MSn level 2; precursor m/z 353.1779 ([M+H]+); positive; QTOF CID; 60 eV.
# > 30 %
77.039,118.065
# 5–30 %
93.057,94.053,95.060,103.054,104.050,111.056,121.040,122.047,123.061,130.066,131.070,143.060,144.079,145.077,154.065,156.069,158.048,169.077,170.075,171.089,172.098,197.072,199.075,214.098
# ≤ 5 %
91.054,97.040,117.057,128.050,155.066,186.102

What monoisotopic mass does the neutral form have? 352.1699
Possible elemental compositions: C11H24N6O7 (-0.1 ppm), C19H28O4S (-0.6 ppm), C20H21FN4O (+1.9 ppm); 52 CHNOPSFCl formulas within 10 ppm
Composition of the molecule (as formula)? C20H21FN4O
Which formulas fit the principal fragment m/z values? 118.065 C8H8N+, 103.054 C8H7+, 77.039 C6H5+
Suggested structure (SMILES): Cc1nn(-c2ccccc2)c(C)c1NC(=O)NC(C)c1ccc(F)cc1
Compound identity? 3-(3,5-dimethyl-1-phenyl-1H-pyrazol-4-yl)-1-[(1R)-1-(4-fluorophenyl)ethyl]urea
